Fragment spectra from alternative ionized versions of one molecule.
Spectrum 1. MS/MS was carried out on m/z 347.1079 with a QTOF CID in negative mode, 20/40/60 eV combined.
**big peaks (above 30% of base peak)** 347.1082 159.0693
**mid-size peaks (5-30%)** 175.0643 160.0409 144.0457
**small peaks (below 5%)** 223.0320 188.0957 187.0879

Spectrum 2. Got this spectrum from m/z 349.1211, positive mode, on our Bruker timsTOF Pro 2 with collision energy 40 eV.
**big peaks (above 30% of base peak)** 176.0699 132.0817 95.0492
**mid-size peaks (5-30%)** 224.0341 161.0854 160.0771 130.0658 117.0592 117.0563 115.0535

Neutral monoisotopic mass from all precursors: 348.1152 from 347.1079 as [M-H]-, 348.1138 from 349.1211 as [M+H]+.
What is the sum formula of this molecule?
C17H20N2O4S
Peak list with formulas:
from the [M-H]- precursor, 159.0693 C10H9NO-, 144.0457 C9H6NO-
SMILES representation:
Cc1occc1CN(C)S(=O)(=O)c1ccc2c(c1)C(C)(C)C(=O)N2
